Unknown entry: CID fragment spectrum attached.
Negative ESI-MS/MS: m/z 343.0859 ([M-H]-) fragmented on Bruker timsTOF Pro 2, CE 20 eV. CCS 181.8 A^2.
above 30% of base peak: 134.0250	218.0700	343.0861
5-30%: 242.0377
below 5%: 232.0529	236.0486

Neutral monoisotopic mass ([M-H]-): 343.0859 + 1.0073 = 344.0932 Da
Elemental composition C18H17ClN2O3 (+1.2 ppm, RDBE 11), picked from 91 formulas within 10 ppm.
The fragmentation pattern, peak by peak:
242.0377 C14H9ClNO-, loss of C4H7NO2
232.0529 C13H11ClNO-, loss of C5H5NO2
218.0700 C11H10N2O3-, loss of C7H6Cl
134.0250 C7H4NO2-, loss of C11H12ClNO
Q: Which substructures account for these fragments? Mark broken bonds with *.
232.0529 *Nc1ccccc1OCc1cccc(Cl)c1
218.0700 *Oc1ccccc1NC(=O)C1CCC(=O)N1
134.0250 *Oc1ccccc1NC(*)=O
It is N-{2-[(3-chlorophenyl)methoxy]phenyl}-5-oxopyrrolidine-2-carboxamide, C18H17ClN2O3; SMILES string O=C1CCC(C(=O)Nc2ccccc2OCc2cccc(Cl)c2)N1.
